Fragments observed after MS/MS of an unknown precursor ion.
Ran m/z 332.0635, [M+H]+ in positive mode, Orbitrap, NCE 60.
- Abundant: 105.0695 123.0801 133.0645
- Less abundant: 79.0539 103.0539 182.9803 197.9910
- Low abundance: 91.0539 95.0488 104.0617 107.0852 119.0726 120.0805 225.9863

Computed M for [M+H]+: 332.0635 - 1.0073 = 331.0562
Allowing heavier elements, C17H18BrNO fits at -2.9 ppm (RDBE 9).
Assign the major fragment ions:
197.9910 C8H9BrN+, loss of C9H10O
182.9803 C8H8Br+, loss of C9H11NO
133.0645 C9H9O+, loss of C8H10BrN
120.0805 C8H10N+, loss of C9H9BrO
107.0852 C8H11+, loss of C9H8BrNO
105.0695 C8H9+, loss of C9H10BrNO
103.0539 C8H7+, loss of C9H12BrNO
Rough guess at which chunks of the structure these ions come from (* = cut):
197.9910 *Nc1c(C)cc(Br)cc1C
182.9803 *c1c(C)cc(Br)cc1C
133.0645 *C(=O)c1cc(C)cc(C)c1
120.0805 *Nc1c(C)cc(*)cc1C
The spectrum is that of N-(4-bromo-2,6-dimethylphenyl)-3,5-dimethylbenzamide, C17H18BrNO, SMILES Cc1cc(C)cc(C(=O)Nc2c(C)cc(Br)cc2C)c1.
